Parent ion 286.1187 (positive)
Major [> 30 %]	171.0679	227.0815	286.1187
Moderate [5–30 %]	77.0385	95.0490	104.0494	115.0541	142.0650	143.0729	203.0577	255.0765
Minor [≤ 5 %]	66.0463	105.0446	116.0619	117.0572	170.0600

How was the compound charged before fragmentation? [M+H]+. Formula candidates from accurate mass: C15H15N3O3 (+0.3 ppm), C7H17ClFN7O2 (-0.7 ppm), C13H17F2N3S (+1.0 ppm), C8H15N9OS (-2.1 ppm), C8H21ClN5O2P (-2.5 ppm); 14 CHNOPSFCl formulas within 5 ppm. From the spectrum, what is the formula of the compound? C15H15N3O3. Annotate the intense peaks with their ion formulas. 255.0765 C14H11N2O3+, 227.0815 C13H11N2O2+, 171.0679 C11H9NO+, 170.0600 C11H8NO+, 143.0729 C10H9N+, 142.0650 C10H8N+, 95.0490 C6H7O+, 77.0385 C6H5+. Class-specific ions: 77.0385 = phenyl. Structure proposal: CNC(=O)CNC(=O)c1ccnc(Oc2ccccc2)c1. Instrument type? Orbitrap ID-X, MSn scans merged into one pseudo-MS2. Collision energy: NCE 15/20/40/60 merged.
